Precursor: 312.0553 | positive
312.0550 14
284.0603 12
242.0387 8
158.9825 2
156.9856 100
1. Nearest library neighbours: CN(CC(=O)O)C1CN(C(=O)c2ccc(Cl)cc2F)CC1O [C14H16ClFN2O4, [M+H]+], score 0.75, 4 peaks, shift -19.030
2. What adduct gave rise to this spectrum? [M+H]+
3. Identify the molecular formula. C13H11ClFN3O3
4. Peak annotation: 284.0603 C12H12ClFN3O2+; 242.0387 C11H10ClFNO2+; 156.9856 C7H3ClFO+
5. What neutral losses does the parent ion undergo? CO (carbon monoxide) to 284.0603
6. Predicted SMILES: O=C(c1c(F)cccc1Cl)N1CCOC(c2ncon2)C1
7. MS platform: Bruker timsTOF Pro 2
8. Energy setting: 20 eV
9. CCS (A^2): 158.4
